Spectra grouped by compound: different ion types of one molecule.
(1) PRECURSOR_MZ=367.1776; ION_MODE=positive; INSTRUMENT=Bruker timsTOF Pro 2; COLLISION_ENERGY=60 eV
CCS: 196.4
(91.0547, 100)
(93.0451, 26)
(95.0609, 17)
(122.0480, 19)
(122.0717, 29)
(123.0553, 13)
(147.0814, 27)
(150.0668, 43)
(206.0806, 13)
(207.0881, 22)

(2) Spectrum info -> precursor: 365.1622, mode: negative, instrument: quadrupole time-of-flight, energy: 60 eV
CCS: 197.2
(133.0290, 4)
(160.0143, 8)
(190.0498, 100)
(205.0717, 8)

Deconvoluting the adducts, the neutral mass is 366.1703 from 367.1776 as [M+H]+; 366.1695 from 365.1622 as [M-H]-.
1. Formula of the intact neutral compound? C20H22N4O3
2. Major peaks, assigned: from the [M-H]- precursor, 205.0717 C9H9N4O2-
3. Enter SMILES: CCCC(C(=O)Nc1cnc2c(c1)c(=O)n(C)c(=O)n2C)c1ccccc1
